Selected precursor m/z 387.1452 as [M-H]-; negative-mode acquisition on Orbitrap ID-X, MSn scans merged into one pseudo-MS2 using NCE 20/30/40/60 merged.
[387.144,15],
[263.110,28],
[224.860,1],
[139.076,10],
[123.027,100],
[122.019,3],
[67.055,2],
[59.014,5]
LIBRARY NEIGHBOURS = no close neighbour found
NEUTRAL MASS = 388.1531
CANDIDATE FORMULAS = C16H21N8O2P (-0.1 ppm), C22H28O2S2 (-1.5 ppm), C14H27ClF2N4O2S (+3.5 ppm), C14H22ClFN8O2 (-3.5 ppm), C15H25F4N2O3P (-3.6 ppm); 59 CHNOPSFCl formulas within 5 ppm
FORMULA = C22H28O2S2
PRECURSOR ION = C22H27O2S2-
FRAGMENTS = 263.110 C15H19O2S-, 139.076 C8H11O2-, 123.027 C7H7S-, 122.019 C7H6S-, 59.014 C2H3O2-
DIAGNOSTIC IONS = 59.014 = acetate or sugar cross-ring ion
SMILES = O=C(O)CCCCC(CCSCc1ccccc1)SCc1ccccc1
